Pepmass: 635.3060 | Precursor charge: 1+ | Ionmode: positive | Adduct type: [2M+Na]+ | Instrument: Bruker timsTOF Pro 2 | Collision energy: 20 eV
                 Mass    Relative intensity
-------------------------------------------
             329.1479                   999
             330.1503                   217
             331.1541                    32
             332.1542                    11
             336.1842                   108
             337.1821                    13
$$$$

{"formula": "C16H22N2O4"}
